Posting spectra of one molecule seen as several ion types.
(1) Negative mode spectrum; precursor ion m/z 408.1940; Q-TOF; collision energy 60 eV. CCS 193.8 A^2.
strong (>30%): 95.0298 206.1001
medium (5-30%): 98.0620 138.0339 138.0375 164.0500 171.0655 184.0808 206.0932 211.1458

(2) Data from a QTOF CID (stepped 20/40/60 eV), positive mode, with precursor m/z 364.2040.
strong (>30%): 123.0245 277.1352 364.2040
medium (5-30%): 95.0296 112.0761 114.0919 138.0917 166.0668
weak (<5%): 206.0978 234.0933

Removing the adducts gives 363.1958 from 408.1940 as [M+HCOO]-, 363.1967 from 364.2040 as [M+H]+.
Question: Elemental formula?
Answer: C19H26FN3O3
Question: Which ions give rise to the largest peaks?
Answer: from the [M+HCOO]- precursor, 206.1001 C12H13FNO-; 206.0932 C10H12N3O2-; 138.0375 C7H5FNO-; 98.0620 C5H8NO-; 95.0298 C6H4F-
Question: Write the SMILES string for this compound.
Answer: O=C(NCCN1CCOCC1)C1CCCN(C(=O)c2ccc(F)cc2)C1
